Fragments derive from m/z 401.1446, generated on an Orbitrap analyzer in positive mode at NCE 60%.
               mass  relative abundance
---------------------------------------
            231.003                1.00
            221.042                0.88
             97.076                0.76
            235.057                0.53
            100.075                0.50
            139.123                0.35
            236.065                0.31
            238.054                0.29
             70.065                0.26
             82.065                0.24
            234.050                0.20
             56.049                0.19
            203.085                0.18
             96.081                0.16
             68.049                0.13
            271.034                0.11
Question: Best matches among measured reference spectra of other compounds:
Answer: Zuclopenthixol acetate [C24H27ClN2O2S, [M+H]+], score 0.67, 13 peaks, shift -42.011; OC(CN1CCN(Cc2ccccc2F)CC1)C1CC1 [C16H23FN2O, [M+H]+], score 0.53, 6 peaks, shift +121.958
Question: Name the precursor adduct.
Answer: [M+H]+
Question: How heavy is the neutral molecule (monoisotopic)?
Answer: 400.1376
Question: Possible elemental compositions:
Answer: C22H25ClN2OS (-0.7 ppm), C16H29FO6S2 (-4.1 ppm), C16H30Cl2N2O3S (+4.8 ppm); 81 CHNOPSFCl formulas within 5 ppm
Question: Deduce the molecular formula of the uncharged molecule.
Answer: C22H25ClN2OS
Question: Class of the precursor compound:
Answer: Organoheterocyclic compounds > Benzothiopyrans > 1-benzothiopyrans
Question: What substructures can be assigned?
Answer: alcohol; tertiary amine; benzene ring; piperazine; aryl chloride
Question: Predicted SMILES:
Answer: OCCN1CCN(CCC=C2c3ccccc3Sc3ccc(Cl)cc32)CC1
Question: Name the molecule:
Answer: Zuclopenthixol
